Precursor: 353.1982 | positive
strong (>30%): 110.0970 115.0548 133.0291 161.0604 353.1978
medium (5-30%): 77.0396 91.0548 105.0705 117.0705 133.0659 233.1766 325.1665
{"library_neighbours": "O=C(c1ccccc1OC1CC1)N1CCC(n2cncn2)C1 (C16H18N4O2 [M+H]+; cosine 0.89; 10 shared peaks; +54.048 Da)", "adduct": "[M+H]+", "neutral_mass": "352.1899", "candidate_formulas": "C13H24N10S (+0.9 ppm), C20H24N4O2 (+2.8 ppm), C20H32OS2 (+4.2 ppm), C15H24F4N4O (+6.5 ppm); 39 CHNOPSFCl formulas within 10 ppm", "formula": "C20H24N4O2", "fragments": "161.0604 C10H9O2+; 133.0659 C9H9O+; 133.0291 C8H5O2+; 115.0548 C9H7+; 105.0705 C8H9+", "rdbe": "11", "groups": "amide; tertiary amine; benzene ring; pyrrolidine; pyrimidine", "smiles": "CN(Cc1ncccn1)C1CCN(C(=O)c2ccccc2OC2CC2)C1", "instrument": "Bruker timsTOF Pro 2", "collision_energy": "stepped 20/40/60 eV", "ccs": "178.9"}
